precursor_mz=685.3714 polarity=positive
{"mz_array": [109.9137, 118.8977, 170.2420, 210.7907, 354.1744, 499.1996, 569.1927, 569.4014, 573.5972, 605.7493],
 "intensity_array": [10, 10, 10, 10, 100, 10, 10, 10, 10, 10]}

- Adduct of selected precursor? [2M+Na]+
- What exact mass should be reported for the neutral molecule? 331.1896
- Chemical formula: C18H25N3O3
- Instrument: Bruker timsTOF Pro 2
- Energy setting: 20 eV
- Collision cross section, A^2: 265.3
